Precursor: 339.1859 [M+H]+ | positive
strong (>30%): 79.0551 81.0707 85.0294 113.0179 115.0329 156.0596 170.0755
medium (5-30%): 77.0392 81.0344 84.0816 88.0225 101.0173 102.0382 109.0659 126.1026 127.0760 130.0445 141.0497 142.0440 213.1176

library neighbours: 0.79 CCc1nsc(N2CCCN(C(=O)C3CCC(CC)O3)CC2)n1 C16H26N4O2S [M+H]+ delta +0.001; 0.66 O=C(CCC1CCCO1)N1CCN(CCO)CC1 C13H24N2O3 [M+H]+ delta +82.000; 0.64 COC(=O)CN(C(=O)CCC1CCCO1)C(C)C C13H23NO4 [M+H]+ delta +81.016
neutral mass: 338.1776
formula: C16H26N4O2S
precursor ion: C16H27N4O2S+
fragments: 170.0755 C7H12N3S+; 115.0329 C4H7N2S+; 85.0294 C4H5O2+; 81.0707 C6H9+; 79.0551 C6H7+
smiles: CCc1nsc(N2CCCN(C(=O)CCC3CCCO3)CC2)n1
instrument: Bruker timsTOF Pro 2
collision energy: 60 eV
ccs: 172.2
